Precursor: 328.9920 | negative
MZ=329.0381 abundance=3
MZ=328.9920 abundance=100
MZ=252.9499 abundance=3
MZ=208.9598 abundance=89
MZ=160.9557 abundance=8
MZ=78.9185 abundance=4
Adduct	[M-H]-
Formula	C15H11BrN2O2
Fragments	208.9598 C9H6BrO-, 78.9185 Br-
Diagnostic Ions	78.9185 = bromide
Smiles	Cc1c(C(=O)Nc2cccnc2)oc2ccc(Br)cc12
Instrument	Orbitrap ID-X
Collision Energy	NCE 20%
